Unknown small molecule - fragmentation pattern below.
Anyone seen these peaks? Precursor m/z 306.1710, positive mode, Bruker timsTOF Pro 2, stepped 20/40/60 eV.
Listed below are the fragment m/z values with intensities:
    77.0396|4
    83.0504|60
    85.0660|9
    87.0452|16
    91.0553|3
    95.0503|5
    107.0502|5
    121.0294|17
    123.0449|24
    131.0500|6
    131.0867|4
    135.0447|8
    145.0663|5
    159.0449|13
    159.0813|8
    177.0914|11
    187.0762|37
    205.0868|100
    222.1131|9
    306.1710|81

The [M+H]+ assignment implies a neutral mass of 306.1710 - 1.0073 = 305.1637 Da.
At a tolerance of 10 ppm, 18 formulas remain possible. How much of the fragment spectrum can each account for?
C10H23N7O2S +1.1 ppm, 82%
C17H23NO4 +3.3 ppm, 100%
C12H24ClN5O2 +6.1 ppm, 61%
C11H24N5O3P +6.7 ppm, 82%
C10H20FN7O3 +8.4 ppm, 86%
Final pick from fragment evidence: C17H23NO4, at +3.3 ppm, RDBE 7.
Top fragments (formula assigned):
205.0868 C12H13O3+, loss of C5H11NO
187.0762 C12H11O2+, loss of C5H13NO2
123.0449 C7H7O2+, loss of C10H17NO2
121.0294 C7H5O2+, loss of C10H19NO2
83.0504 C5H7O+, loss of C12H17NO3
Product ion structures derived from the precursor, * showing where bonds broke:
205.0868 *C(=O)c1ccccc1OCC1CCCO1
123.0449 *Oc1ccccc1C(*)=O
121.0294 *Oc1ccccc1C(*)=O
Structure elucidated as O=C(NC1CCOCC1)c1ccccc1OCC1CCCO1; its formula is C17H23NO4.
Stereochemical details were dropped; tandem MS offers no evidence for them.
